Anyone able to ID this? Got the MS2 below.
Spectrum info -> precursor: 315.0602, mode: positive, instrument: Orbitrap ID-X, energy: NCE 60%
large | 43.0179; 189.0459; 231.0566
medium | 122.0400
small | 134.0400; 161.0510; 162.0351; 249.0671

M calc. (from [M+H]+): 315.0602 - 1.0073 = 314.0529 Da
40 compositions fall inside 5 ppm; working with C16H11FN2O2S (+1.3 ppm; RDBE 12).
Reading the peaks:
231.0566 C12H8FN2O2+, loss of C4H4S
189.0459 C10H6FN2O+, loss of C6H6OS
43.0179 C2H3O+, loss of C14H9FN2OS
Substructures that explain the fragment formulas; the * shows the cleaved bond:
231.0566 *C(=O)c1cn(-c2ccc(F)cc2)nc1C(C)=O
Annotation: CC(=O)c1nn(-c2ccc(F)cc2)cc1C(=O)c1cccs1, C16H11FN2O2S
